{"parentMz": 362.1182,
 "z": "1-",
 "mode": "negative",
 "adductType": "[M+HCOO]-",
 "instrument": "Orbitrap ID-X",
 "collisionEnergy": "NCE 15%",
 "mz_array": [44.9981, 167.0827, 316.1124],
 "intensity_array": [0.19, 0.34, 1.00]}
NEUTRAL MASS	317.1198
FORMULA	C16H19N3O2S
PRECURSOR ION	C17H20N3O4S-
FRAGMENTS	316.1124 C16H18N3O2S-; 167.0827 C8H11N2O2-
GROUPS	amide; benzene ring
SMILES	C(=O)(Cc1nsc2ccccc12)NC1CCCCC1C(N)=O
